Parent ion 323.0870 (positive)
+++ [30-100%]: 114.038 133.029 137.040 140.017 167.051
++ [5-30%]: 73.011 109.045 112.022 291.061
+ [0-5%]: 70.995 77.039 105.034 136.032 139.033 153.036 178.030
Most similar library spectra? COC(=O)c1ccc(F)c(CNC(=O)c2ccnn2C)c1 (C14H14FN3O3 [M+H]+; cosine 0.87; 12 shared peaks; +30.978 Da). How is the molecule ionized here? [M+H]+. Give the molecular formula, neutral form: C15H15FN2O3S. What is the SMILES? COC(=O)c1ccc(F)c(CNC(=O)c2sc(C)nc2C)c1. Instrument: Bruker timsTOF Pro 2. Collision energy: 40 eV. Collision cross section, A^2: 178.6.
